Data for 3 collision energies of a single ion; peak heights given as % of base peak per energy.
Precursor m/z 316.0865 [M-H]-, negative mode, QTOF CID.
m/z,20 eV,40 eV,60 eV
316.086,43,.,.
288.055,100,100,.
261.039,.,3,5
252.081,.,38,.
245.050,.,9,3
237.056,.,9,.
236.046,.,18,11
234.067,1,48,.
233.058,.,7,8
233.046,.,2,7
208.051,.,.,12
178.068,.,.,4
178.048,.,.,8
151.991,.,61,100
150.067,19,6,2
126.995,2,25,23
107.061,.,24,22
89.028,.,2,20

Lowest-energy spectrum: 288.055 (C14H11ClN3O2-) on top. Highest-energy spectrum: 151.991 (C7H3ClNO-) on top.
Assigned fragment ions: 288.055 C14H11ClN3O2-, 151.991 C7H3ClNO-, 150.067 C7H8N3O-, 126.995 C6H4ClO-, 107.061 C6H7N2-, 89.028 C6H3N-. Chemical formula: C16H16ClN3O2. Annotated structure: CNc1cc(C(=O)NC2CCOc3c(Cl)cccc32)ccn1.
